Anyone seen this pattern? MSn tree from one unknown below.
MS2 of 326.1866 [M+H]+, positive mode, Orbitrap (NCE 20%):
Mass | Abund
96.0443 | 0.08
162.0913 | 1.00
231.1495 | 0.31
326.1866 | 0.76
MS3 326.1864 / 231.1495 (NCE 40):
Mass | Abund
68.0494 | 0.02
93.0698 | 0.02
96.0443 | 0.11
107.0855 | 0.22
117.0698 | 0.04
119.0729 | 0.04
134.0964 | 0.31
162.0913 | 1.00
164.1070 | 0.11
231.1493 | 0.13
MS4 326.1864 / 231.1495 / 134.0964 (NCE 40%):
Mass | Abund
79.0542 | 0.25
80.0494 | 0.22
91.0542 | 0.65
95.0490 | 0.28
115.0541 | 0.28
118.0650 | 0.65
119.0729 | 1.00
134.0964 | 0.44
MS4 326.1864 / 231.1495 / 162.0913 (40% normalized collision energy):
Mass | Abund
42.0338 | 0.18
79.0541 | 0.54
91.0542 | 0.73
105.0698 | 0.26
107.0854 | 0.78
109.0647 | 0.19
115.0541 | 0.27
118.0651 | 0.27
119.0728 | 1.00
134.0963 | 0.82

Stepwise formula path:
C19H24N3O2+, minus C5H5NO gives C14H19N2O+, minus C5H7NO gives C9H12N+
C19H24N3O2+, minus C5H5NO gives C14H19N2O+, minus C4H7N gives C10H12NO+
What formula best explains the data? C19H23N3O2
Compound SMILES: Cc1nc(C(C)C)ccc1C(=O)N1CCC(Oc2ccccn2)C1
